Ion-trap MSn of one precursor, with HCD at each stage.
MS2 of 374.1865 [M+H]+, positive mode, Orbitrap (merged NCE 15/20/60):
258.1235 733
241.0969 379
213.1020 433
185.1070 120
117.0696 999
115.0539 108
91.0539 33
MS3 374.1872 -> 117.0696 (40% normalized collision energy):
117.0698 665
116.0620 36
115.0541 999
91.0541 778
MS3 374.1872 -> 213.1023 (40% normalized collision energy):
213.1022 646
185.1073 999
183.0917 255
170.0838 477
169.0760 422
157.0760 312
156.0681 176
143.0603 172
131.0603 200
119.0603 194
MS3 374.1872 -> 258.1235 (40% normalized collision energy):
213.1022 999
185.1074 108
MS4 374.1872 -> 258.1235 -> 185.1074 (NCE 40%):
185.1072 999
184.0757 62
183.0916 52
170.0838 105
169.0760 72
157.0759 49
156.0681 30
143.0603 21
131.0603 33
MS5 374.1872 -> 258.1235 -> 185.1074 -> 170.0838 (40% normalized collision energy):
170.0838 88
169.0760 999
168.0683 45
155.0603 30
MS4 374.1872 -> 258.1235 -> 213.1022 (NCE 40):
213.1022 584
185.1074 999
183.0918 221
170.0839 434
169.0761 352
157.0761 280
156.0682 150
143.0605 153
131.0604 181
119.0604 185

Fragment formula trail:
C23H24N3O2+ -(C14H15N3O2)-> C9H9+
C23H24N3O2+ -(C10H11NO)-> C13H13N2O+
C23H24N3O2+ -(C9H8)-> C14H16N3O2+ -(C2H3NO2)-> C12H13N2+ -(CH3)-> C11H10N2+
C23H24N3O2+ -(C9H8)-> C14H16N3O2+ -(CH3NO)-> C13H13N2O+
1. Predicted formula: C23H23N3O2
2. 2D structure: O=C(CN1C(=O)C2CCCC2=Nc2ccccc21)NC1CCc2ccccc21
